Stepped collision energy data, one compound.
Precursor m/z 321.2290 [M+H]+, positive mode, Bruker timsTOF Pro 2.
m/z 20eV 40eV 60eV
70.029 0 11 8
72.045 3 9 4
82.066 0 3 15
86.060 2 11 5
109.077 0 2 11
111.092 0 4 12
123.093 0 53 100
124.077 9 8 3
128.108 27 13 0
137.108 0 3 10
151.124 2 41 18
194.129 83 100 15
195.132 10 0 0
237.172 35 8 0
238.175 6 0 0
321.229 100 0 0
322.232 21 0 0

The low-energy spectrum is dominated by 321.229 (C17H29N4O2+), the high-energy spectrum by 123.093 (C7H11N2+).
MS2 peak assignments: 237.172 C12H21N4O+, 194.129 C10H16N3O+, 151.124 C9H15N2+, 137.108 C8H13N2+, 128.108 C7H14NO+, 123.093 C7H11N2+, 111.092 C6H11N2+, 109.077 C6H9N2+. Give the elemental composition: C17H28N4O2. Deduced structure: Cc1nn(C)c(C)c1CCCNC(=O)N1CCOCC1C1CC1. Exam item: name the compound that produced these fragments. 3-cyclopropyl-N-[3-(1,3,5-trimethyl-1H-pyrazol-4-yl)propyl]morpholine-4-carboxamide.
